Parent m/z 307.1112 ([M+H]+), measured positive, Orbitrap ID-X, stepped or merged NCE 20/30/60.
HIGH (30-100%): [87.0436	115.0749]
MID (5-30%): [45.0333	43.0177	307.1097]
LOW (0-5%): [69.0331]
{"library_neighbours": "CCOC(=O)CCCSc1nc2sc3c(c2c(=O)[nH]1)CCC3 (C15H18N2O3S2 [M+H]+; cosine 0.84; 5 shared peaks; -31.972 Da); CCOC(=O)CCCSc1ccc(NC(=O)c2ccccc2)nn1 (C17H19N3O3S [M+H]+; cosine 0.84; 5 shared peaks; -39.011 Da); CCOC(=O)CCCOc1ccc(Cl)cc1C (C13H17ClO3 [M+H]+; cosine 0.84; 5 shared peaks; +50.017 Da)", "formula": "C15H18N2O3S", "fragments": "115.0749 C6H11O2+; 87.0436 C4H7O2+; 45.0333 C2H5O+", "smiles": "CCOC(=O)CCCSc1nc2ccccc2c(=O)n1C", "name": "ethyl 4-[(3-methyl-4-oxo-3,4-dihydroquinazolin-2-yl)sulfanyl]butanoate"}
